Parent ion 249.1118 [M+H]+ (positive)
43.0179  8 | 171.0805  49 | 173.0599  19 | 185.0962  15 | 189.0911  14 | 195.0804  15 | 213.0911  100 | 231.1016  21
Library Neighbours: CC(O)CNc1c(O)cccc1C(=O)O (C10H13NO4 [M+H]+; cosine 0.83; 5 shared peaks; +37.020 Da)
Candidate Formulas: C14H16O4 (-1.4 ppm), C7H16N6O2S (-4.1 ppm), C15H17FS (+4.1 ppm), C7H13FN6O3 (+4.9 ppm); 8 CHNOPSFCl formulas within 5 ppm
Formula: C14H16O4
Fragments: 231.1016 C14H15O3+, 213.0911 C14H13O2+, 171.0805 C12H11O+
Neutral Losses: H2O (water) to 231.1016; H4O2 (two waters) to 213.0911
Class: 2-benzopyrans
Groups: lactone; ketone; phenol; benzene ring
Name: 3-(4-Oxopentyl)-8-hydroxy-3,4-dihydro-1H-2-benzopyran-1-one
Smiles: CC(=O)CCCC1Cc2cccc(O)c2C(=O)O1
Main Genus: Penicillium
Instrument: Orbitrap ID-X
Collision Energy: 20% (normalized)
